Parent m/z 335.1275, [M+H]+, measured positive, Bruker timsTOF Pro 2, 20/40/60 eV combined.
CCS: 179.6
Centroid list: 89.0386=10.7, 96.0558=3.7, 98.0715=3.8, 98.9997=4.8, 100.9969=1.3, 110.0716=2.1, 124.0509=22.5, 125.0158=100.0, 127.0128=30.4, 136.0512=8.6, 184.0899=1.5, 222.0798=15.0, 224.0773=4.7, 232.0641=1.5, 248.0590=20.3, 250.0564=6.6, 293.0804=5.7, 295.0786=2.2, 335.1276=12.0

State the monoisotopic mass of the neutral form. 334.1197. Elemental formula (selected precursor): C16H20ClN4O2+. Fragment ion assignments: 293.0804 C13H14ClN4O2+, 136.0512 C6H6N3O+, 125.0158 C7H6Cl+, 124.0509 C5H6N3O+, 98.0715 C4H8N3+, 96.0558 C4H6N3+, 89.0386 C7H5+. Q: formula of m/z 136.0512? C6H6N3O+. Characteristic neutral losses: C3H6 (propene) to 293.0804. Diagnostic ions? 125.0158 = chlorobenzyl. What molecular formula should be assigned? C16H19ClN4O2. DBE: 9. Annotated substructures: amide; benzene ring; pyrazole; aryl chloride. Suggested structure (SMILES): CC(C)N(Cc1cccc(Cl)c1)C(=O)C(=O)Nc1ccn(C)n1. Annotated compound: N'-[(3-chlorophenyl)methyl]-N-(1-methyl-1H-pyrazol-3-yl)-N'-(propan-2-yl)ethanediamide.
